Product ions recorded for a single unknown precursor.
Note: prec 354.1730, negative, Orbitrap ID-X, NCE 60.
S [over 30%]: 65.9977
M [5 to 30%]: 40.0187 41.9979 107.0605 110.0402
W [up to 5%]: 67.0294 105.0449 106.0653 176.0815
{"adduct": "[M-H]-", "neutral_mass": "355.1808", "precursor_ion": "C19H21FN5O-", "fragments": "41.9979 CNO-; 40.0187 C2H2N-", "diagnostic_ions": "41.9979 = cyanate", "formula": "C19H22FN5O", "rdbe": "11", "groups": "lactam, aniline nitrogen, nitrile, guanidine, benzene ring, piperazine, aryl fluoride", "smiles": "N#CC1C(=O)NC(N2CCN(c3ccccc3F)CC2)=NC12CCCC2", "name": "7-[4-(2-fluorophenyl)-1-piperazinyl]-9-oxo-6,8-diazaspiro[4.5]dec-7-ene-10-carbonitrile"}
